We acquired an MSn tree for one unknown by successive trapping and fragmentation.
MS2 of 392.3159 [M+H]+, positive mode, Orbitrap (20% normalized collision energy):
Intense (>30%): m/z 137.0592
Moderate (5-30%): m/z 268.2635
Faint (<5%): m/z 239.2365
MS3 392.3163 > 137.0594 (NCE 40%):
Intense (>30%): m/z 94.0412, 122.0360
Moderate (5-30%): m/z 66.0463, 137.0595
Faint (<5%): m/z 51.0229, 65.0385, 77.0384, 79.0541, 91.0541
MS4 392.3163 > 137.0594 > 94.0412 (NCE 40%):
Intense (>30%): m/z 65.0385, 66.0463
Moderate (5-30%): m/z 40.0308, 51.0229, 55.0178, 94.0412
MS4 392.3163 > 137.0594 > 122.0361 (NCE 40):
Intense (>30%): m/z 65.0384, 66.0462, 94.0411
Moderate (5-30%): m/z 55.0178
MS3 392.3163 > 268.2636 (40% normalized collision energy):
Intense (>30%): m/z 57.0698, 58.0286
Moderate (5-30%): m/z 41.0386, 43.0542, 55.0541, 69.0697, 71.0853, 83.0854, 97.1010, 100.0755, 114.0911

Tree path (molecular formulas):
C24H42NO3+ -(C16H33NO)-> C8H9O2+ -(C2H3O)-> C6H6O+
C24H42NO3+ -(C16H33NO)-> C8H9O2+ -(CH3)-> C7H6O2+
C24H42NO3+ -(C7H8O2)-> C17H34NO+
Molecular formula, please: C24H41NO3. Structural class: Benzenoids > Phenols. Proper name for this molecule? Palvanil. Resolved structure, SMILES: CCCCCCCCCCCCCCCC(=O)NCc1ccc(O)c(OC)c1.
